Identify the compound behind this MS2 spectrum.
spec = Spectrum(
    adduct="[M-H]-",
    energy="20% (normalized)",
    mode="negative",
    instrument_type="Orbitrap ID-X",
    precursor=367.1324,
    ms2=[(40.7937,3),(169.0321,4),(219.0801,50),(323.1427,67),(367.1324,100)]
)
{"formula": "C17H24N2O5S", "rdbe": "7", "groups": "carboxylic acid, tertiary amine, sulfonamide, benzene ring, piperidine, morpholine", "smiles": "Cc1cc(S(=O)(=O)N2CCC3OCCN(C)C3C2)cc(C(=O)O)c1C"}
